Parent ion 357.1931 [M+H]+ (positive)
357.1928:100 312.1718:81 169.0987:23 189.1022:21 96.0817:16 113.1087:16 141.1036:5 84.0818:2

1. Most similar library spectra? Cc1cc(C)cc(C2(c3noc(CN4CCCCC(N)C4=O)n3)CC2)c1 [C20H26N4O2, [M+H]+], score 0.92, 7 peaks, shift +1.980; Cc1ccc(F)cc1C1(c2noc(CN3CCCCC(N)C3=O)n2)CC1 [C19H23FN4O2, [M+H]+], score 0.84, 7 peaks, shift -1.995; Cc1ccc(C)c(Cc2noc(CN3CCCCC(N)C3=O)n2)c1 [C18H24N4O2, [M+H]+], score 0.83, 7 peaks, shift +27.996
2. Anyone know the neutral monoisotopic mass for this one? 356.1848
3. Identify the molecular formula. C19H24N4O3
4. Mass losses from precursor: CH3NO (formamide (or NH3 + CO)) to 312.1718
5. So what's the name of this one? 3-amino-1-({3-[1-(3-methoxyphenyl)cyclopropyl]-1,2,4-oxadiazol-5-yl}methyl)azepan-2-one
6. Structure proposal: COc1cccc(C2(c3noc(CN4CCCCC(N)C4=O)n3)CC2)c1
7. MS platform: Bruker timsTOF Pro 2
8. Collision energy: 20 eV
9. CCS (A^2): 181.4
